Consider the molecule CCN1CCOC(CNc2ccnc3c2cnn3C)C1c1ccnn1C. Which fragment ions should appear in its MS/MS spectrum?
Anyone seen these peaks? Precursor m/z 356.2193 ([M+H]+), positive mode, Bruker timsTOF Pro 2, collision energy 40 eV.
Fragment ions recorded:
m/z | int | Annotation
--- | --- | ---
83.061 | 0.044 | C4H7N2+
100.076 | 0.028 | C5H10NO+
114.092 | 0.161 | C6H12NO+
125.071 | 0.103 | C6H9N2O+
126.092 | 0.095 | C7H12NO+
161.083 | 1.000 | C8H9N4+
356.222 | 0.032 | C18H26N7O+
